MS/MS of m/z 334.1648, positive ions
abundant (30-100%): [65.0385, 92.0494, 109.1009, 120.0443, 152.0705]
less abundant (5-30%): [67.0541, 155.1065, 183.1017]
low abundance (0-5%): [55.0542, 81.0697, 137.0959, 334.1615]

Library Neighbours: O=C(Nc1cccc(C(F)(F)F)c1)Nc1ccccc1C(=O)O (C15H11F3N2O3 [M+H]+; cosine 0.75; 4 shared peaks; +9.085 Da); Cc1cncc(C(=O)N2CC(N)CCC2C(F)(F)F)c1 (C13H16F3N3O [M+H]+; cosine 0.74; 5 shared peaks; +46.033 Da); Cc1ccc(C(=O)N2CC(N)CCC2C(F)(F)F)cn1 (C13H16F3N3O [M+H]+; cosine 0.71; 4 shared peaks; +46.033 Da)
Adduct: [M+H]+
Formula: C18H23NO5
Precursor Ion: C18H24NO5+
Smiles: COC(=O)c1ccccc1NC(=O)C1CCC(C)(C(=O)O)C1(C)C
Instrument: Orbitrap ID-X, MSn scans merged into one pseudo-MS2
Collision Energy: NCE 15/20/40/60 merged
